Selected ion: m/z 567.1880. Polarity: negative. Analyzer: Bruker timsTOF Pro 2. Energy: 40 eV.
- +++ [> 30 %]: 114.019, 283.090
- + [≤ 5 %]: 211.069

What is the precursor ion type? [2M-H]-. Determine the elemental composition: C13H14F2N2O3. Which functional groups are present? carboxylic acid; urea; benzene ring; aryl fluoride. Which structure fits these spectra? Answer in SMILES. Fc1cc(F)cc2c1CCN(C(=O)NCCC(=O)O)C2.
